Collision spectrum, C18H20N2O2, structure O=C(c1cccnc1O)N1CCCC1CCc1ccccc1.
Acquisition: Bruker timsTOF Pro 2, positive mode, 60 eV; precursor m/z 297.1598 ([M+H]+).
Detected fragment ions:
66.0341 12
67.0181 5
91.0544 52
93.0448 4
94.0289 90
105.0706 3
115.0542 14
117.0702 19
121.0400 2
122.0239 100
CCS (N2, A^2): 165.0
